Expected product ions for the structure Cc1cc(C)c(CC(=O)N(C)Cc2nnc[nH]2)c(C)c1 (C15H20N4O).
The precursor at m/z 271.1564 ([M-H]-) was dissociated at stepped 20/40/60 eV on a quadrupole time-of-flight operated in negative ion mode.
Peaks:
+++ above 30% of base peak at m/z 111.067 [C4H7N4-].
++ 5-30% at m/z 81.034	133.102 [C10H13-]	271.157 [C15H19N4O-].
+ below 5% at m/z 68.026 [C2H2N3-].
Ion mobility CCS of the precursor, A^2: 170.4
